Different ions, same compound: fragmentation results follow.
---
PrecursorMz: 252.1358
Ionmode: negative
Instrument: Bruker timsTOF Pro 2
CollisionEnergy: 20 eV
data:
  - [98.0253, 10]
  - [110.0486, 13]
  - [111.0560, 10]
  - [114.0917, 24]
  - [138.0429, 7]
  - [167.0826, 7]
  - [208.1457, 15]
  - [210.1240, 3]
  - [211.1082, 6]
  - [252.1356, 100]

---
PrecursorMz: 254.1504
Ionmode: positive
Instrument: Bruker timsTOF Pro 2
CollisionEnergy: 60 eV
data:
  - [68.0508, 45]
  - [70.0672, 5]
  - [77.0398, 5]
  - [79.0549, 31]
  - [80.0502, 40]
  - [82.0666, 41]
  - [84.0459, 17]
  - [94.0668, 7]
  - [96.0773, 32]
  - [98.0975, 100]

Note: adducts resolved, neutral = 253.1431 from 252.1358 as [M-H]-, 253.1431 from 254.1504 as [M+H]+.
Question: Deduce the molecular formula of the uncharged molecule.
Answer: C12H19N3O3
Question: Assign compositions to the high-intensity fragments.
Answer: from the [M-H]- precursor, 208.1457 C11H18N3O-; 114.0917 C6H12NO-; 111.0560 C5H7N2O-; 110.0486 C5H6N2O-; 98.0253 C4H4NO2-
Question: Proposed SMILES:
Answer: Cc1noc(C)c1NC(=O)N1CC(C)OC(C)C1
